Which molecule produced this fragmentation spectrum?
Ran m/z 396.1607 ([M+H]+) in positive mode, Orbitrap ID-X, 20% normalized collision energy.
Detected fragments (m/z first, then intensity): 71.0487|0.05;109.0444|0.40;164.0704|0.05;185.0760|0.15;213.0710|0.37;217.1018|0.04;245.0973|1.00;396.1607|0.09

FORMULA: C23H22FNO4
SMILES: COc1cccc(CNCc2ccc(C(=O)O)cc2)c1OCc1ccccc1F
NAME: 4-[({2-[(2-fluorobenzyl)oxy]-3-methoxybenzyl}amino)methyl]benzoic acid
